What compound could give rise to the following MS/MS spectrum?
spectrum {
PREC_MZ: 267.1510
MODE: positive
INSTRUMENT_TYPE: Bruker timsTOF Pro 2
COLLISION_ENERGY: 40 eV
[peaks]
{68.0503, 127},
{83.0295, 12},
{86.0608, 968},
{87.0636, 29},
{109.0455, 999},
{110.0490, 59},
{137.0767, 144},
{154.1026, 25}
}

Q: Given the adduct [M+H]+, what is the neutral mass? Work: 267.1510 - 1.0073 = 266.1437 Da.
Elemental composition C14H19FN2O2 (+2.5 ppm, RDBE 6), picked from 12 formulas within 10 ppm.
Annotated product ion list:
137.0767 C9H10F+, loss of C5H10N2O2
109.0455 C7H6F+, loss of C7H14N2O2; fluorobenzyl
86.0608 C4H8NO+, loss of C10H12FNO
68.0503 C4H6N+, loss of C10H14FNO2
For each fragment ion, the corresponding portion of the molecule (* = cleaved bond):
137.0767 *C(C)Cc1ccccc1F
109.0455 *Cc1ccccc1F
86.0608 *C1CC(O)CN1
68.0503 *C1CNC(*)C1
The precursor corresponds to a C14H19FN2O2 species with structure CC(Cc1ccccc1F)NC(=O)C1CC(O)CN1.
